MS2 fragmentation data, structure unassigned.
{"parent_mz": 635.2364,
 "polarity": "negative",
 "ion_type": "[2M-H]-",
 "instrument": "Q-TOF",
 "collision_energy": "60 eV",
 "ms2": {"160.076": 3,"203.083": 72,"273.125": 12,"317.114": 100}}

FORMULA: C16H18N2O5
GROUPS: carboxylic acid, amide, lactam, benzene ring
SMILES: O=C(NC1CCOC1C(=O)O)c1cccc(N2CCCC2=O)c1
